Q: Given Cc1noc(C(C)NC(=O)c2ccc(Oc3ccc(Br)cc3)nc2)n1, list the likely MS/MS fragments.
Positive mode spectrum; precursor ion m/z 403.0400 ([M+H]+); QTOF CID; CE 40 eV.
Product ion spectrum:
275.9660:100 319.0082:49 169.0532:33 197.0477:19 147.0556:14 198.0554:10 141.0580:10 248.9785:8 249.9727:8 219.9768:6 303.9837:6 239.0816:6
CCS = 197.4
